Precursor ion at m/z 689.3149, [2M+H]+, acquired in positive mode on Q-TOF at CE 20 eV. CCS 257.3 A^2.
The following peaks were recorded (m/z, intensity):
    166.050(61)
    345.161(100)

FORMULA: C19H21FN2O3
FRAGMENTS: 345.161 C19H22FN2O3+, 166.050 C8H8NO3+
SMILES: c1cc(CC2(CNC(=O)Cn3c(C)cc(O)cc3=O)CC2)ccc1F
